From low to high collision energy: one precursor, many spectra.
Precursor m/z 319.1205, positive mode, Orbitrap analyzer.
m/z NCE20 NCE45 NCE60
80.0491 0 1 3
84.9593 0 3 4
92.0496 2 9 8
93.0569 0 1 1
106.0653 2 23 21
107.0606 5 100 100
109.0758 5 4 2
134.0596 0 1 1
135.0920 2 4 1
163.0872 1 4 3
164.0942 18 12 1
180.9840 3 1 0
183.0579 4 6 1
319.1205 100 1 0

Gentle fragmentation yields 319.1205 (C17H20ClN2O2+) as the main ion, while stronger fragmentation makes 107.0606 (C6H7N2+) the main ion.
Q: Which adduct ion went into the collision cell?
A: [M+H]+
Q: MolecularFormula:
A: C17H19ClN2O2
Q: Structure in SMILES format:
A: Cc1cc(OC(C)C(=O)NCc2cccnc2)cc(C)c1Cl
